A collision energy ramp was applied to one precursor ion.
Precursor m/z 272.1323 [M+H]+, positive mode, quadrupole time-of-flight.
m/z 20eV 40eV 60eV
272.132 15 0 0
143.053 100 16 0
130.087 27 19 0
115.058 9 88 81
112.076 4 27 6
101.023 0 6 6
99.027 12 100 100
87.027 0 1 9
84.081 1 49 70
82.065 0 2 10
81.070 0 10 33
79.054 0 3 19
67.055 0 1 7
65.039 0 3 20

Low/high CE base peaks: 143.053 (C7H11OS+) / 99.027 (C5H7S+).
1. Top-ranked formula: C13H21NO3S
2. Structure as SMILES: C1CC(CC(=O)N2CCC(C)(C(=O)O)C2)CCS1
